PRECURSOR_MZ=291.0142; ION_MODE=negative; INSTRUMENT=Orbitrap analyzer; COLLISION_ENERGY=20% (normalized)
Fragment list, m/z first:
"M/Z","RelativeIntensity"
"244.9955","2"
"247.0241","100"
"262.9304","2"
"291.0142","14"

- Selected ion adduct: [M-H]-
- Neutral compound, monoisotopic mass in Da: 292.0219
- What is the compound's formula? C13H8O8
- Into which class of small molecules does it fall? Isocoumarins and derivatives
- Classification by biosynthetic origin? Shikimates and Phenylpropanoids; Coumarins; Isocoumarins
- Common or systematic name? (1S)-7,8,9-trihydroxy-3,5-dioxo-1,2-dihydrocyclopenta[c]isochromene-1-carboxylic acid
- Deduced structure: O=C1CC(C(=O)O)c2c1oc(=O)c1cc(O)c(O)c(O)c21
- Has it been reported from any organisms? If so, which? Punica granatum, Phyllanthus niruri, Phyllanthus virgatus, Phyllanthus urinaria and others
